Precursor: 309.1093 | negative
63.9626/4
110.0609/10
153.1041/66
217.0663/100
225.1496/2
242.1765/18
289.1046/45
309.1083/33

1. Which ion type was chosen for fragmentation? [M-H]-
2. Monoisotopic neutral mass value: 310.1163
3. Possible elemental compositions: C14H18N2O6 (+0.3 ppm), C12H20F2N2O3S (+1.0 ppm), C15H22N2OS2 (-2.5 ppm), C14H21ClF2O3 (+6.0 ppm), C20H19FS (-8.3 ppm); 46 CHNOPSFCl formulas within 10 ppm
4. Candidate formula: C12H20F2N2O3S
5. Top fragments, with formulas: 289.1046 C12H18FN2O3S-, 217.0663 C8H13N2O3S-, 110.0609 C6H8NO-, 63.9626 O2S-
6. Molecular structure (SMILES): Cc1noc(C)c1CC(C)NS(=O)(=O)CCC(C)(F)F
7. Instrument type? Bruker timsTOF Pro 2
8. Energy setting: stepped 20/40/60 eV
9. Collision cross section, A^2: 174.8
